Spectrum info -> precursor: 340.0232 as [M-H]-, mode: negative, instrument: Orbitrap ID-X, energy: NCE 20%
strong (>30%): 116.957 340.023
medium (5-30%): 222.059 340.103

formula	C15H16ClNO2S2
precursor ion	C15H15ClNO2S2-
smiles	O=C(NCC1(c2ccsc2)CCOCC1)c1ccc(Cl)s1
